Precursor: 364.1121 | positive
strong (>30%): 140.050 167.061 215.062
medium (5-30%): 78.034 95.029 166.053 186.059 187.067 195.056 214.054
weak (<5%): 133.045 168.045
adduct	[M+H]+
neutral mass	363.1053
formula	C17H18FN3O3S
precursor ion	C17H19FN3O3S+
smiles	CC1CN(C(=O)c2cccnc2Nc2ccccc2F)CCS1(=O)=O
instrument	Bruker timsTOF Pro 2
collision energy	60 eV
ccs	180.9
